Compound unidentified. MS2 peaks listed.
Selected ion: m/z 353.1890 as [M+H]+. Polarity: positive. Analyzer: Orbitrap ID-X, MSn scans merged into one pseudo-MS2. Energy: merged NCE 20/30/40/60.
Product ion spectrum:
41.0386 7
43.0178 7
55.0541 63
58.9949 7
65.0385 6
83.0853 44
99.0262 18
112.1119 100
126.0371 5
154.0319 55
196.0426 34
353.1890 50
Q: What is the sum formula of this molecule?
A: C18H28N2O3S
Q: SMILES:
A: O(CC)C(=O)c1cc(CC)sc1NC(=O)CCNC1CCCCC1
